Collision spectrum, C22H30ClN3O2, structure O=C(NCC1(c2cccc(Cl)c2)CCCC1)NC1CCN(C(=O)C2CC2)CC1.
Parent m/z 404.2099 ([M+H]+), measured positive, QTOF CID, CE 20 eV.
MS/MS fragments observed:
152.1075 : 13 <C9H14NO+> | 169.1343 : 100 <C9H17N2O+> | 193.0785 : 4 <C12H14Cl+> | 195.1135 : 18 <C10H15N2O2+> | 210.1053 : 27 <C12H17ClN+> | 404.2101 : 36 <C22H31ClN3O2+>
